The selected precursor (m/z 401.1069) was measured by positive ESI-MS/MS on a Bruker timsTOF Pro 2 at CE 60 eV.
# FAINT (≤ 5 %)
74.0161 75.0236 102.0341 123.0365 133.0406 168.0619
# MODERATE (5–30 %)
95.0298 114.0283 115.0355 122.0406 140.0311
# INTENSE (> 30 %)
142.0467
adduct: [M+H]+
formula: C19H14F2N4O4
smiles: O=C(Nc1ccc(-c2noc(=O)[nH]2)cc1)C1CC(=O)N(c2ccc(F)cc2F)C1
